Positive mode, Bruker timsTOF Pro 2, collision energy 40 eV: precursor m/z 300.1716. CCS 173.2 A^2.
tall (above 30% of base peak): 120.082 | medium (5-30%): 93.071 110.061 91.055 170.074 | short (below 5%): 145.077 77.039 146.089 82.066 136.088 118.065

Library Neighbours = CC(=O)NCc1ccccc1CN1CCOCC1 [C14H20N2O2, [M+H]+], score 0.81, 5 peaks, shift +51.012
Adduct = [M+H-H2O]+
Candidate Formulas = C9H25ClFN7O2 (+2.1 ppm), C17H23N3O3 (+3.0 ppm), C12H23F4N3O2 (+7.1 ppm), C22H23NO (-9.7 ppm); 23 CHNOPSFCl formulas within 10 ppm
Formula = C17H23N3O3
Smiles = CCc1noc(CC)c1CNC(=O)NCc1ccccc1CO
